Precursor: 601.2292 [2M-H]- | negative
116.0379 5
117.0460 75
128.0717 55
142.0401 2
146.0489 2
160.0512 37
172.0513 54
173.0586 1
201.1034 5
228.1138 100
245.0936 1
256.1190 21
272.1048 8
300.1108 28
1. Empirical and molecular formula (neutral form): C14H15N5O3
2. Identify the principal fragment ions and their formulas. 300.1108 C14H14N5O3-; 128.0717 C6H10NO2-
3. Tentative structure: c1(-n2cnnn2)ccc(C(=O)N2CCC(C)(C(=O)O)C2)cc1
4. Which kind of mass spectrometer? Bruker timsTOF Pro 2
5. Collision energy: 60 eV
6. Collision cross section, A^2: 233.4
